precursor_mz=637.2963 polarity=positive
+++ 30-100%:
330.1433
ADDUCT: [2M+Na]+
NEUTRAL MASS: 307.1532
FORMULA: C15H21N3O4
PRECURSOR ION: C30H42N6NaO8+
FRAGMENTS: 330.1433 C15H21N3NaO4+
INSTRUMENT: Bruker timsTOF Pro 2
COLLISION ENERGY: 20/40/60 eV combined
CCS: 259.1
